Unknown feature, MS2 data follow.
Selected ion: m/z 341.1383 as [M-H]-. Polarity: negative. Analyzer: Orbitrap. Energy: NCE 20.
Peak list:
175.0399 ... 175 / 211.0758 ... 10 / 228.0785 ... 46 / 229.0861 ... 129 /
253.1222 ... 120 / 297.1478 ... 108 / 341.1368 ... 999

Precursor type [M-H]-; M(neutral) = 341.1383 + 1.0073 = 342.1456 Da.
Candidate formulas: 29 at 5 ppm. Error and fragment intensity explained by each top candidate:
C14H23N4O4P -0.3 ppm, 98%
C13H19FN6O4 +1.2 ppm, 100%
C9H24ClN8O2P +2.2 ppm, 100%
C20H22O5 -3.4 ppm, 100%
C11H24FN4O5P -3.7 ppm, 100%
Fragment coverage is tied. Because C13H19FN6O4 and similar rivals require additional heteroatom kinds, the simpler C20H22O5 is chosen (-3.4 ppm; RDBE 10).
Observed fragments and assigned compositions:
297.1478 C19H21O3-, loss of carbon dioxide (CO2)
253.1222 C17H17O2-, loss of C3H4O3
229.0861 C14H13O3-, loss of C6H8O2
228.0785 C14H12O3-, loss of C6H9O2
175.0399 C10H7O3-, loss of C10H14O2
Fragment-to-structure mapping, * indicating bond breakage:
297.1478 *C(C)CC(*)CC(C)(C=C)c1c(O)c2c(C)cccc2oc1=O
229.0861 *C(C)(C=C)c1c(O)c2c(C)cccc2oc1=O
228.0785 *C(C)(C=C)c1c(O)c2c(C)cccc2oc1=O
175.0399 *c1c(O)c2c(C)cccc2oc1=O
Structure: C=CC(C)(CC1CC(C)C(=O)O1)c1c(O)c2c(C)cccc2oc1=O (C20H22O5).
So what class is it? Coumarins and derivatives / Hydroxycoumarins
